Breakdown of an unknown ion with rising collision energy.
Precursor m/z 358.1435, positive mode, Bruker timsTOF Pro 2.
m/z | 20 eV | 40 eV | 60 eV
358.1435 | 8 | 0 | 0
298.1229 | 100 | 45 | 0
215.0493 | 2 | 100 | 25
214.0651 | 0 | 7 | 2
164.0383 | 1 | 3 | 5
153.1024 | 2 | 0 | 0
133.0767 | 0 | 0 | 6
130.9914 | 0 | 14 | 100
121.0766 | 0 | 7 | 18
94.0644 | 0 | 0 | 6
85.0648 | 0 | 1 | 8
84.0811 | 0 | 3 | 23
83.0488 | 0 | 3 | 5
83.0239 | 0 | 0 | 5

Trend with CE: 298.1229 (C13H20N3O3S+) dominant early, 130.9914 (C3H3N2O2S+) dominant late.
In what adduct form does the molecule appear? [M+H]+
Give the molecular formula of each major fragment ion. 298.1229 C13H20N3O3S+; 215.0493 C8H11N2O3S+; 130.9914 C3H3N2O2S+; 121.0766 C7H9N2+; 84.0811 C5H10N+
Elemental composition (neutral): C15H23N3O5S
Proposed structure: O=C(O)CC1CCCCN1S(=O)(=O)c1cnn(C2CCOCC2)c1
